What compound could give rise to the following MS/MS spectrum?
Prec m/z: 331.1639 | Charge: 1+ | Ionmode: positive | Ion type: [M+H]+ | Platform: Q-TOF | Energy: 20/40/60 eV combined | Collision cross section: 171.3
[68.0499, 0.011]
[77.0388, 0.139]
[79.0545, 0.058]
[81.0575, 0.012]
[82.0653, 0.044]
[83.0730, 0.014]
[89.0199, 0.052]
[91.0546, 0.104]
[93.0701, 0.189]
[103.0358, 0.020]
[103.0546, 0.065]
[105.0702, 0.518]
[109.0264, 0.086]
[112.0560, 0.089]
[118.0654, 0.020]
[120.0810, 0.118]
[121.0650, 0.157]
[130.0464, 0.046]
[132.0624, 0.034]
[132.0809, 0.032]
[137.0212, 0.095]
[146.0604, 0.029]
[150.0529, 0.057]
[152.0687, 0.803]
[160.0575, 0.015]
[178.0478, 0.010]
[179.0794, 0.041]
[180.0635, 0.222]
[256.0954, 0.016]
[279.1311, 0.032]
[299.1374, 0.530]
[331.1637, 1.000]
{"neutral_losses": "CH4O (methanol) to 299.1374", "formula": "C16H21F3N2O2", "rdbe": "6", "groups": "amide, methoxy, tertiary amine, benzene ring, pyrrolidine, trifluoromethyl", "smiles": "COCc1ccccc1CNC(=O)C1CN(C)CC1C(F)(F)F"}
